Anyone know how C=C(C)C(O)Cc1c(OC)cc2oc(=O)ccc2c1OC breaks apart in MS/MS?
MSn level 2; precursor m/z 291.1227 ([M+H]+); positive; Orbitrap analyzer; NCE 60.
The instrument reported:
105.070(7) 117.070(10) 131.049(13) [C9H7O+] 135.080(9) 145.065(11) [C10H9O+] 147.044(8) [C9H7O2+] 149.059(7) [C9H9O2+] 161.059(14) [C10H9O2+] 174.067(15) [C11H10O2+] 175.039(12) [C10H7O3+] 177.054(16) [C10H9O3+] 189.054(15) [C11H9O3+] 190.062(11) [C11H10O3+] 191.070(59) [C11H11O3+] 205.049(100) [C11H9O4+] 219.065(91) [C12H11O4+]
